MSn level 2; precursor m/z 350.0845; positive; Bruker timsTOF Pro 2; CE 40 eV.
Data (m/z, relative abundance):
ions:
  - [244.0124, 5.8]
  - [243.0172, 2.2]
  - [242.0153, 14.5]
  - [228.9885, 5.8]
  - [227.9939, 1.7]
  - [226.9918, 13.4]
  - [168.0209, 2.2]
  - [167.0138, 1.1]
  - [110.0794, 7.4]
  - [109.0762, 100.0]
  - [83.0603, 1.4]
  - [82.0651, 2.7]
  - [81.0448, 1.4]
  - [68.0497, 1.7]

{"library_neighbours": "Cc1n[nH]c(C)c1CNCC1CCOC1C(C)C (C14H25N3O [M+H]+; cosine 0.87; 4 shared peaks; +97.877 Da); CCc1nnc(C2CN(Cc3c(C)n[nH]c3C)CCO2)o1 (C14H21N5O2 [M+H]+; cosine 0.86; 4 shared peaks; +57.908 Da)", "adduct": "[M+H]+", "neutral_mass": "349.0764", "candidate_formulas": "C7H18Cl2FN9S (+1.5 ppm), C15H16ClN5OS (+2.3 ppm), C12H11F4N5O3 (-7.4 ppm), C13H15F3N3O3P (-8.8 ppm); 99 CHNOPSFCl formulas within 10 ppm", "formula": "C15H16ClN5OS", "rdbe": "10", "name": "3-(5-chloro-2-methoxyphenyl)-5-{[2-(1-methyl-1H-pyrazol-5-yl)ethyl]sulfanyl}-4H-1,2,4-triazole", "smiles": "COc1ccc(Cl)cc1-c1nnc(SCCc2ccnn2C)[nH]1"}
